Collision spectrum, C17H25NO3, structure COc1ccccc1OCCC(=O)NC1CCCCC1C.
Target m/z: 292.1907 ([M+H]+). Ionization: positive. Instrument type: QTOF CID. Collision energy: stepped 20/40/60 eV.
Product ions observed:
[(97.1023 0.22)|(114.1286 0.26)|(122.0373 0.28)|(137.0608 0.13)|(168.1390 0.45)|(179.0709 0.84)|(196.0975 0.52)|(292.1911 1.00)]
